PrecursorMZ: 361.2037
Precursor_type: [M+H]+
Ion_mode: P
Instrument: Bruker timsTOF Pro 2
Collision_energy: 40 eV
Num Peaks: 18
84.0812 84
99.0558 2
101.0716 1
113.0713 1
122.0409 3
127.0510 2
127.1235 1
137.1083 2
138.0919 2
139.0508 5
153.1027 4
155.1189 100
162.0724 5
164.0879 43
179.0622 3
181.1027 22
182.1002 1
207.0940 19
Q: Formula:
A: C19H25FN4O2
Q: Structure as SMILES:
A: O=C(NC1CCN(c2ccc(F)cc2)C1)NC1CCN(C2CCC2)C1=O
